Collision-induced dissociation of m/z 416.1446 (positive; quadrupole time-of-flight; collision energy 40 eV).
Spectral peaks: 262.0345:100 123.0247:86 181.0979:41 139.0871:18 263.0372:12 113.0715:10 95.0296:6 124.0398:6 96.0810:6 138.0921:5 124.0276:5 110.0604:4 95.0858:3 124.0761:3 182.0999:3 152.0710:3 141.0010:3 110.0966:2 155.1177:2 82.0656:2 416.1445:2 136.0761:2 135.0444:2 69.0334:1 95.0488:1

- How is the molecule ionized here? [M+H]+
- So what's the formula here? C21H22FN3O3S
- Groups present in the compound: amide, lactam, benzene ring, piperidine, thiophene, aryl fluoride
- Compound: 3-fluoro-N-(4-methyl-5-{3-oxo-2,8-diazaspiro[4.5]decane-8-carbonyl}thiophen-2-yl)benzamide
- Structure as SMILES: Cc1cc(NC(=O)c2cccc(F)c2)sc1C(=O)N1CCC2(CC1)CNC(=O)C2
